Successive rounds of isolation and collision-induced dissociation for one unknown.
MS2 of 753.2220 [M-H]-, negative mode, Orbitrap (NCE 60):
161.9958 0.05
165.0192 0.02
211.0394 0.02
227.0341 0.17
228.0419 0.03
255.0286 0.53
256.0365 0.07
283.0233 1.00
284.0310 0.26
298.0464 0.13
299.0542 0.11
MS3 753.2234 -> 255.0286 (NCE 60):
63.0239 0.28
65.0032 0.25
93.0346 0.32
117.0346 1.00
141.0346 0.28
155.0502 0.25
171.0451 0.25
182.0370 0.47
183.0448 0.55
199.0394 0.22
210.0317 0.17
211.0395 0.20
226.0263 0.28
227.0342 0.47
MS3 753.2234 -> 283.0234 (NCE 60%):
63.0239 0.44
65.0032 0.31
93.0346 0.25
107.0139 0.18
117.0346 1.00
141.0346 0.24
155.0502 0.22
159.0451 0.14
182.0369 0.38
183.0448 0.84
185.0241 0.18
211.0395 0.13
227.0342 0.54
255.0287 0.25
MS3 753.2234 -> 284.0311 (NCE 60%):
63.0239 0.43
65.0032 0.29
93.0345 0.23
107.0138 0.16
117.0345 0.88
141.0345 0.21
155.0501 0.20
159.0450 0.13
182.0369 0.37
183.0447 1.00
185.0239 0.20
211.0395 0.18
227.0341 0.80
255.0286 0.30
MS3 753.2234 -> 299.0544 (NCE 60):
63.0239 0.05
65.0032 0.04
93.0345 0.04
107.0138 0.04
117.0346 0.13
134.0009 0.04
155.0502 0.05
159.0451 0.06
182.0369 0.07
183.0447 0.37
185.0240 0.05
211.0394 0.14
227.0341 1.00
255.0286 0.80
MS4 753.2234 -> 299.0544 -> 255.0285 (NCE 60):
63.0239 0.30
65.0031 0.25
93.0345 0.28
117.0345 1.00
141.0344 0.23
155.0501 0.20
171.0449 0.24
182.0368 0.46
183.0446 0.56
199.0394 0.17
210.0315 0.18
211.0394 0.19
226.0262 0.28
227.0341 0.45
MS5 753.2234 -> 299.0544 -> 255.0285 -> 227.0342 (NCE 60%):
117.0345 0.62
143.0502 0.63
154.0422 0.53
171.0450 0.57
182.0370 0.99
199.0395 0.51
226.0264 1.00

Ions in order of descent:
C34H41O19- -(C20H34O14)-> C14H7O5-
C34H41O19- -(C19H34O13)-> C15H7O6-
C34H41O19- -(C19H33O13)-> C15H8O6-
C34H41O19- -(C18H30O13)-> C16H11O6- -(C2H4O)-> C14H7O5- -(CO)-> C13H7O4-
Molecular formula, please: C34H42O19
SMILES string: COc1cc(O)c2c(=O)c(OC3OC(COC4OC(C)C(O)C(OC5OC(C)C(O)C(O)C5O)C4O)C(O)C(O)C3O)c(-c3ccc(O)cc3)oc2c1
Identify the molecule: Catharticin
Best-known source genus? Rhamnus
